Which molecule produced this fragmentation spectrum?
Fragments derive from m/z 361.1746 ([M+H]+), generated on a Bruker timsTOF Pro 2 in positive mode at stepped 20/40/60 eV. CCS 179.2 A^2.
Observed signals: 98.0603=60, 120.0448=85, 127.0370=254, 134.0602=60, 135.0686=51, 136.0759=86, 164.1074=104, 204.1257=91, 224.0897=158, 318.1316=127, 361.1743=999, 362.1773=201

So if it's [M+H]+, the molecule itself is 361.1746 - 1.0073 = 360.1673 Da.
68 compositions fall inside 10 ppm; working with C17H23F3N2O3 (+3.5 ppm; RDBE 6).
Which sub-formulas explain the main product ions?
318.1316 C15H19F3NO3+, loss of C2H5N
224.0897 C9H13F3NO2+, loss of C8H11NO
204.1257 C12H16N2O+, loss of C5H8F3O2
164.1074 C10H14NO+, loss of C7H10F3NO2
136.0759 C8H10NO+, loss of C9H14F3NO2
134.0602 C8H8NO+, loss of C9H16F3NO2
127.0370 C4H6F3O+, loss of C13H18N2O2
120.0448 C7H6NO+, loss of C10H18F3NO2
98.0603 C5H8NO+, loss of C12H16F3NO2
Here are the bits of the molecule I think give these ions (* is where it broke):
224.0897 *CCN(CC*)C(=O)C(C)OCC(F)(F)F
204.1257 *N1CCN(c2ccccc2OCC)CC1
136.0759 *N(*)c1ccccc1OCC
134.0602 *N(*)c1ccccc1OCC
Annotation: C(=O)(C(C)OCC(F)(F)F)N1CCN(c2ccccc2OCC)CC1, C17H23F3N2O3
